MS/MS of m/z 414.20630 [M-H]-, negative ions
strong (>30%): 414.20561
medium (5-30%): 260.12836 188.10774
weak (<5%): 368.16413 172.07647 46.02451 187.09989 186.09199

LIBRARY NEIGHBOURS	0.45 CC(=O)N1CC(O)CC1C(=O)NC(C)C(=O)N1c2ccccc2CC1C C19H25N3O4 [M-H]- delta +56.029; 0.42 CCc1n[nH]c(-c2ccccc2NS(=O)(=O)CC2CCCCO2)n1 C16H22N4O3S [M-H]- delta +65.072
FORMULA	C27H29NO3
PRECURSOR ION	C27H28NO3-
NEUTRAL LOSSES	C2H6O (ethanol) to 368.16413
CLASS	Organoheterocyclic compounds > Quinolines and derivatives > Phenylquinolines
GROUPS	ester, ketone, benzene ring
SMILES	CCOC(=O)C1=C(C)NC2=C(C(=O)CC(C)(C)C2)C1c1ccc(-c2ccccc2)cc1
NAME	ITD-1
INSTRUMENT	Orbitrap ID-X
COLLISION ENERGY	merged NCE 20/45/60
